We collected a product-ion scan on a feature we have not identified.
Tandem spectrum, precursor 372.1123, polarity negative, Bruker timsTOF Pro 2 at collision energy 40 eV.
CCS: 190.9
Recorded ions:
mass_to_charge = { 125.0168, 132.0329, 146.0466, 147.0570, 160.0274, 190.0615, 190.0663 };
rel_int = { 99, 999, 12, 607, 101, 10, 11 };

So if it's [M-H]-, the molecule itself is 372.1123 + 1.0073 = 373.1196 Da.
Elemental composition C19H20ClN3O3 (+0.7 ppm, RDBE 11), picked from 100 formulas within 10 ppm.
Assign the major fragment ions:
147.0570 C8H7N2O-, loss of C11H12ClNO2
125.0168 C7H6Cl-, loss of C12H13N3O3
These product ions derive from COc1cccc2c(C(=O)NC(C)(CO)Cc3ccc(Cl)cc3)cnn12, molecular formula C19H20ClN3O3.
